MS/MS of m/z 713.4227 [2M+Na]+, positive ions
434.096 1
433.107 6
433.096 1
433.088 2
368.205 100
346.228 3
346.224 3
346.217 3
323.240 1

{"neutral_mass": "345.2165", "formula": "C18H27N5O2", "fragments": "368.205 C18H27N5NaO2+", "instrument": "Bruker timsTOF Pro 2", "collision_energy": "20 eV", "ccs": "265.3"}
